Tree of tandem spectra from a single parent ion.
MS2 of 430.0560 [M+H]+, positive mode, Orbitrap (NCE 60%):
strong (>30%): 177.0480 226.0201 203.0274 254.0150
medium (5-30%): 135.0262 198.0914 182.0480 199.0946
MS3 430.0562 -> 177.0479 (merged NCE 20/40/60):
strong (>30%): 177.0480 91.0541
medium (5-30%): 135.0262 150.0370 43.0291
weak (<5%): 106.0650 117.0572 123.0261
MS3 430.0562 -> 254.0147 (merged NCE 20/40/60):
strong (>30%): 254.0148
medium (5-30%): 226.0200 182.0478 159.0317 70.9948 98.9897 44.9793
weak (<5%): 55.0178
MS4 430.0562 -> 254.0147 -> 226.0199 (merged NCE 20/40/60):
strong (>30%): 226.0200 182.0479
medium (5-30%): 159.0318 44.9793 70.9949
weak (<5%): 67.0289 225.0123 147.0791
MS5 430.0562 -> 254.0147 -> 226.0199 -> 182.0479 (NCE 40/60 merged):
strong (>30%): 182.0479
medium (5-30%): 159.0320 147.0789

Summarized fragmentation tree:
C19H17ClN5OS2+ -(C10H8ClN3OS)-> C9H9N2S+
C19H17ClN5OS2+ -(C9H8N2S)-> C10H9ClN3OS+ -(CO)-> C9H9ClN3S+ -(CS)-> C8H9ClN3+
1. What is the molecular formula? C19H16ClN5OS2
2. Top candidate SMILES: Cc1nn(-c2nc(CC(=O)Nc3nc(-c4ccccc4)cs3)cs2)c(C)c1Cl
